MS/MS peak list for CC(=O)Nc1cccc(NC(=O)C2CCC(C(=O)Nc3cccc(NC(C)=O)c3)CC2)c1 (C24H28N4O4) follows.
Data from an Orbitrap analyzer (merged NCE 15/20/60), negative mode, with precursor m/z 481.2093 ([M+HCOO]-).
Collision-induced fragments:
107.061:75 "C6H7N2-";109.065:5 "C7H9O-";133.040:8 "C7H5N2O-";149.071:100 "C8H9N2O-";175.050:31 "C9H7N2O2-";215.117:4 "C13H15N2O-";225.102:4 "C14H13N2O-";243.112:12 "C14H15N2O2-";257.128:5 "C15H17N2O2-";267.112:2 "C16H15N2O2-";285.123:51 "C16H17N2O3-";435.201:75 "C24H27N4O4-"
